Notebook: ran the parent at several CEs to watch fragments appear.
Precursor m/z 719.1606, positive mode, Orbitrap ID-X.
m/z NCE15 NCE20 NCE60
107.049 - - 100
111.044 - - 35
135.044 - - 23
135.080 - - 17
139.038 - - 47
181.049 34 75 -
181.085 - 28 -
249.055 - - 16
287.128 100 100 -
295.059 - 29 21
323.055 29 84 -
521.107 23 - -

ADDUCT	[M+H]+
FRAGMENTS	521.107 C27H21O11+; 323.055 C18H11O6+; 295.059 C17H11O5+; 181.085 C10H13O3+; 181.049 C9H9O4+; 139.038 C7H7O3+; 135.044 C8H7O2+; 111.044 C6H7O2+
FORMULA	C36H30O16
NAME	Salvianolic acid B
SMILES	O=C(C=Cc1ccc(O)c2c1C(C(=O)OC(Cc1ccc(O)c(O)c1)C(=O)O)C(c1ccc(O)c(O)c1)O2)OC(Cc1ccc(O)c(O)c1)C(=O)O
REPORTED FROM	Salvia miltiorrhiza, Salvia yunnanensis, Salvia chinensis and others
